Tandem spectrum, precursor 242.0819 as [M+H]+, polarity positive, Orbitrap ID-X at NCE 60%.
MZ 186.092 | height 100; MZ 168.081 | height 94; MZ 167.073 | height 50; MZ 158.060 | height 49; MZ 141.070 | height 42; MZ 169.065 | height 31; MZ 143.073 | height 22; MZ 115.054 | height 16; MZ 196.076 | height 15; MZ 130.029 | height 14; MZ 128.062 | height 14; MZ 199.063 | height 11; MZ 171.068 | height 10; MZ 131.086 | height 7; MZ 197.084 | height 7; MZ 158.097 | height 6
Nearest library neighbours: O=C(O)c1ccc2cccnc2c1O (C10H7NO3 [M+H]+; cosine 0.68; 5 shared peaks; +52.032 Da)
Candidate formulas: C7H11N7OS (+0.2 ppm), C14H11NO3 (+3.0 ppm), C12H13F2NS (+3.9 ppm); 8 CHNOPSFCl formulas within 5 ppm
Formula: C14H11NO3
Q: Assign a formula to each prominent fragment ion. 186.092 C12H12NO+; 168.081 C12H10N+; 167.073 C12H9N+; 158.060 C10H8NO+; 141.070 C11H9+
Proposed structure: c1ccc2c(c1)C1=C(C(=O)C2=O)C(C)(C)C(=O)N1
